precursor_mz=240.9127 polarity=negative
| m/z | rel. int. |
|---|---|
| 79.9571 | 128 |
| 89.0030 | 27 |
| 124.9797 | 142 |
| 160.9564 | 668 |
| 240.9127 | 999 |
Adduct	[M-H]-
Candidate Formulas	C5H4ClO5PS (-2.4 ppm), C7H5Cl2FS2 (+2.5 ppm), C6H4Cl2O4S (-3.1 ppm)
Formula	C6H4Cl2O4S
Fragments	160.9564 C6H3Cl2O-; 124.9797 C6H2ClO-; 79.9571 O3S-
Class	Benzene and substituted derivatives / Benzenesulfonic acids and derivatives
Smiles	O=S(=O)(O)c1cc(Cl)cc(Cl)c1O
Instrument	Orbitrap ID-X
Collision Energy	NCE 20/45/60 merged
